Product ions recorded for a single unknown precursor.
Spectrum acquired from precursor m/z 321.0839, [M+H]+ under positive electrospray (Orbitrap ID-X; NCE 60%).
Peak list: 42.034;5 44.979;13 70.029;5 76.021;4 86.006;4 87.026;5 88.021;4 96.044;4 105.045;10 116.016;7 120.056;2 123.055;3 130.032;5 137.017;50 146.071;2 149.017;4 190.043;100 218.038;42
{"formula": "C14H16N4OS2", "smiles": "Cc1nc(Nc2ccccn2)sc1C(=O)N1CCSCC1", "name": "N-[4-METHYL-5-(THIOMORPHOLINE-4-CARBONYL)-1,3-THIAZOL-2-YL]PYRIDIN-2-AMINE"}
